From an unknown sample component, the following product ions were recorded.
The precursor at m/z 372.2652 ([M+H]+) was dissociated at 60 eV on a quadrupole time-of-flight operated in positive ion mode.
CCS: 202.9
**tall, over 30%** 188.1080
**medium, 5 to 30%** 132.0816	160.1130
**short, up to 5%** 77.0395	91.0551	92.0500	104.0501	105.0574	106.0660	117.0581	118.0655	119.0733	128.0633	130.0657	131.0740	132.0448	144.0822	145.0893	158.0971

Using [M+H]+, the arithmetic 372.2652 - 1.0073 gives 371.2579 Da for M.
Against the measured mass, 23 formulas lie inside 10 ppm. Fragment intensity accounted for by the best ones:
C22H33N3O2 +1.7 ppm, 97%
C17H34ClN7 +4.0 ppm, 63%
C15H30FN9O +5.9 ppm, 38%
C18H29N9 +9.0 ppm, 39%
C27H33N -9.1 ppm, 39%
Best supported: C22H33N3O2, mass error +1.7 ppm, RDBE 8.
Fragment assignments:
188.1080 C12H14NO+, loss of C10H20N2O
160.1130 C11H14N+, loss of C11H20N2O2
132.0816 C9H10N+, loss of C13H24N2O2
118.0655 C8H8N+, loss of C14H26N2O2
104.0501 C7H6N+, loss of C15H28N2O2
Substructures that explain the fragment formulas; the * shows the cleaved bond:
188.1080 *C(=O)c1ccc(N2CCCCC2)cc1
160.1130 *c1ccc(N2CCCCC2)cc1
Our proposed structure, O=C(c1ccc(N2CCCCC2)cc1)N1CCN(CC2CCOCC2)CC1, matches the formula C22H33N3O2.
